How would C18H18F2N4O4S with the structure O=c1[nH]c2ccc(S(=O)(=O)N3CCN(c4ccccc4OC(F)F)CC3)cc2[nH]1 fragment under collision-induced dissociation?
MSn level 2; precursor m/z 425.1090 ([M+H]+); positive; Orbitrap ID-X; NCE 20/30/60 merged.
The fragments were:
Mz 151.050 Int 3.8
Mz 161.107 Int 11.0 "C10H13N2+"
Mz 180.106 Int 3.4
Mz 186.073 Int 100.0 "C9H10F2NO+"
Mz 187.087 Int 3.1 "C11H11N2O+"
Mz 207.093 Int 11.0 "C11H12FN2O+"
Mz 228.107 Int 30.4
Mz 425.109 Int 13.4 "C18H19F2N4O4S+"
